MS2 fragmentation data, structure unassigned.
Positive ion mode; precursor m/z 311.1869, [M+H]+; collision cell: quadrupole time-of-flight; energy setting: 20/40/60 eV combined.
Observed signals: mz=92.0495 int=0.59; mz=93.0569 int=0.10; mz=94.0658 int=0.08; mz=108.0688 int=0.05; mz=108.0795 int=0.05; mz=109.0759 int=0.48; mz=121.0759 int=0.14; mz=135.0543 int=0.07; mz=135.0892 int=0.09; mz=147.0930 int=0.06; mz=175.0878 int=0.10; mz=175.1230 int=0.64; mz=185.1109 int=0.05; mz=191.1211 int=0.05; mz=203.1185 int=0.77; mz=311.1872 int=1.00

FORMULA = C18H22N4O
SMILES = Cc1ccc(NC(=O)C2CCCN(Cc3ccncc3)C2)nc1
